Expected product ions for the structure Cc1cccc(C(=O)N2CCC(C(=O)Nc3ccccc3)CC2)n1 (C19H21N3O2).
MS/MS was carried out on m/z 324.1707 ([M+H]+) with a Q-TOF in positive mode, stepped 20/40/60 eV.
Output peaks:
{"mz": 65.0388, "int": 6} [C5H5+]
{"mz": 92.0498, "int": 100} [C6H6N+]
{"mz": 120.0448, "int": 19} [C7H6NO+]
{"mz": 144.0813, "int": 10} [C10H10N+]
{"mz": 149.0715, "int": 7} [C8H9N2O+]
{"mz": 203.1183, "int": 28} [C12H15N2O+]
{"mz": 231.1131, "int": 32} [C13H15N2O2+]
{"mz": 324.1711, "int": 67} [C19H22N3O2+]
